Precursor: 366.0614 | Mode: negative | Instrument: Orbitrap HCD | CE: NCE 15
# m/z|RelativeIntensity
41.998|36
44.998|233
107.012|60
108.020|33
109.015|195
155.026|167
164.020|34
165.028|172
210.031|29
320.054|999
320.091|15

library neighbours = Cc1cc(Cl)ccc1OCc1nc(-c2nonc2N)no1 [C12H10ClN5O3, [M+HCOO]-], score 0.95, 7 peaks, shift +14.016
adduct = [M+HCOO]-
neutral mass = 321.0629
candidate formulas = C9H21FNO4PS2 (-0.5 ppm), C13H12ClN5O3 (+1.0 ppm), C19H12FNOS (+2.6 ppm), C19H15NS2 (-4.3 ppm), C11H16FN3O3S2 (+4.6 ppm); 37 CHNOPSFCl formulas within 5 ppm
formula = C13H12ClN5O3
smiles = Cc1cc(OCc2nc(-c3nonc3N)no2)cc(C)c1Cl
